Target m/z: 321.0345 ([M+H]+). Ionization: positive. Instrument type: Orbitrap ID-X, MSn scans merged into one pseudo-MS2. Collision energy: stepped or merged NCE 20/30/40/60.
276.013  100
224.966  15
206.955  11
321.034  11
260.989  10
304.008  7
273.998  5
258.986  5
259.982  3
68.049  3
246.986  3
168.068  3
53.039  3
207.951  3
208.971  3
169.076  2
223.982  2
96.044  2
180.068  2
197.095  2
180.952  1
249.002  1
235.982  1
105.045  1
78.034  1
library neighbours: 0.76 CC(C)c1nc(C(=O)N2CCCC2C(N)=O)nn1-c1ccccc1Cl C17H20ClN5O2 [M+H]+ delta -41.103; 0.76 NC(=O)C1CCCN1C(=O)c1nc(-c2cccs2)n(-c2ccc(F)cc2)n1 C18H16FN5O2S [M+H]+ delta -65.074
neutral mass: 320.0273
formula: C13H13BrN4O
fragments: 304.008 C13H11BrN3O+, 276.013 C12H11BrN3+, 273.998 C12H9BrN3+, 258.986 C12H8BrN2+, 206.955 C8H4BrN2+
neutral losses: H3N (ammonia) to 304.008; CH3NO (formamide (or NH3 + CO)) to 276.013
smiles: NC(=O)C1CCCN1c1ncc2cc(Br)ccc2n1
name: 1-(6-bromoquinazolin-2-yl)pyrrolidine-2-carboxamide
